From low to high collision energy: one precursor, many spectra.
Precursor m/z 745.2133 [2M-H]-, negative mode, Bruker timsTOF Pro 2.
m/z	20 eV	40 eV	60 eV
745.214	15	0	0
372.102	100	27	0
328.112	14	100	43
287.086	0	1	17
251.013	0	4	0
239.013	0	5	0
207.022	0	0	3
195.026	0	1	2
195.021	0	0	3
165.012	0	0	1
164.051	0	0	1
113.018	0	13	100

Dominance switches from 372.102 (C18H18N3O4S-) to 113.018 (C4H5N2S-) across the collision energy range.
State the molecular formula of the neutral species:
C18H19N3O4S
Structure, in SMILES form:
Cc1cccc(N2CC(C(=O)NCc3nc(C(=O)O)cs3)CC2=O)c1C
